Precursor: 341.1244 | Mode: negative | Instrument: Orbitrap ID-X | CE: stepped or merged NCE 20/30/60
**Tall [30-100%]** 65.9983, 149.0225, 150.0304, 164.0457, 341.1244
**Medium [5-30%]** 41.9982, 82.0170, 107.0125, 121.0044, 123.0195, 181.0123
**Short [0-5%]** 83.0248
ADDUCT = [M-H]-
NEUTRAL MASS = 342.1328
FORMULA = C17H18N4O4
FRAGMENTS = 164.0457 C7H6N3O2-; 150.0304 C6H4N3O2-; 149.0225 C6H3N3O2-
NAME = N-[(4-ETHOXYPHENYL)METHYL]-2-{3-METHYL-4-OXO-4H,5H-[1,2]OXAZOLO[5,4-D]PYRIMIDIN-5-YL}ACETAMIDE
SMILES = CCOc1ccc(CNC(=O)Cn2cnc3onc(C)c3c2=O)cc1
